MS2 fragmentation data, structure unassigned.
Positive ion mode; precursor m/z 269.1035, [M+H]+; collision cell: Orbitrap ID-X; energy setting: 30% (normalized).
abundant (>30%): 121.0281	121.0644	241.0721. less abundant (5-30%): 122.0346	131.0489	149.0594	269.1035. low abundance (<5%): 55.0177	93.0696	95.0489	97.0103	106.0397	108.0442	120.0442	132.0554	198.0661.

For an [M+H]+ ion, the uncharged species has mass 269.1035 - 1.0073 = 268.0962 Da.
Of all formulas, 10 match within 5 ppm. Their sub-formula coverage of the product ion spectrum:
C6H14ClFN8O -0.3 ppm, 95%
C14H12N4O2 +0.7 ppm, 98%
C8H18Cl2N6 -2.9 ppm, 73%
C11H13FN4O3 -3.5 ppm, 97%
C9H13ClN8 +3.9 ppm, 77%
Result: C14H12N4O2 (+0.7 ppm, RDBE 11). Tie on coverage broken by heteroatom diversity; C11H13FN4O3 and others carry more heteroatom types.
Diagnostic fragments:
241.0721 C12H9N4O2+, loss of ethylene (C2H4)
121.0644 C8H9O+, loss of C6H4N4O
93.0696 C7H9+, loss of C7H4N4O2
Annotated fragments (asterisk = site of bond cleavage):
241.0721 *Oc1ccccc1-c1nc(-c2ccncn2)no1
121.0644 *c1ccccc1OCC
The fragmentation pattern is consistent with c1(-c2ccccc2OCC)nc(-c2ccncn2)no1, formula C14H12N4O2.
